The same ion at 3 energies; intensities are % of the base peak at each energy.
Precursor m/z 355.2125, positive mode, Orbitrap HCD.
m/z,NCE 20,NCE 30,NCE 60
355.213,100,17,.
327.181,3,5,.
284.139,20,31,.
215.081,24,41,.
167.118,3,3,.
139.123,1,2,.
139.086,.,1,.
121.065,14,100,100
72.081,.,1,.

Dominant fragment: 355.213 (C20H27N4O2+) at low energy, 121.065 (C8H9O+) at high energy.
- Adduct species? [M+H]+
- Annotate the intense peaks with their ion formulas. 284.139 C16H18N3O2+, 215.081 C12H11N2O2+, 121.065 C8H9O+
- Formula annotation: C20H26N4O2
- SMILES: COc1ccc(Cn2cc(C(=O)N3CCC(N4CCCC4)C3)cn2)cc1
